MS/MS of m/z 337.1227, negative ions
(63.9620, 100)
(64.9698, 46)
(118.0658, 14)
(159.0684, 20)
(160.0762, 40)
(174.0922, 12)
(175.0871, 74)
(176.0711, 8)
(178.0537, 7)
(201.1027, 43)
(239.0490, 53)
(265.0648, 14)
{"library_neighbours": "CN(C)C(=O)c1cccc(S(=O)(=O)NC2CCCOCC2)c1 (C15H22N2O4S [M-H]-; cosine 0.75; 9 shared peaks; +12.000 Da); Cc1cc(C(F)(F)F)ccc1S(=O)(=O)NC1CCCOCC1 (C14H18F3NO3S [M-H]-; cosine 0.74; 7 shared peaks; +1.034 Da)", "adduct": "[M-H]-", "candidate_formulas": "C16H22N2O4S (-0.2 ppm), C14H24FO6P (+1.5 ppm), C17H18N6S (-4.1 ppm); 34 CHNOPSFCl formulas within 5 ppm", "formula": "C16H22N2O4S", "fragments": "239.0490 C10H11N2O3S-, 64.9698 HO2S-, 63.9620 O2S-", "smiles": "O=C1CCCc2cc(S(=O)(=O)NC3CCC(O)CC3)ccc2N1", "instrument": "Orbitrap ID-X", "collision_energy": "60% (normalized)"}
